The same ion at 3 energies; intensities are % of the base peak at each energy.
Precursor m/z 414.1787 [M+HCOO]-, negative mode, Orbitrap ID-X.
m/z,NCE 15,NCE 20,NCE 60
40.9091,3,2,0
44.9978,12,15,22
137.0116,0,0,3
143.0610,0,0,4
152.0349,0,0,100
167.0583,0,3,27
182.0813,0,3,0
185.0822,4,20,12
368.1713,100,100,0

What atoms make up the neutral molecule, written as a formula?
C19H23N5O3
Structure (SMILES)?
COc1cc(NCc2ccc3nc(N)nc(N)c3c2C)cc(OC)c1OC
Which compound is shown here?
trimetrexate
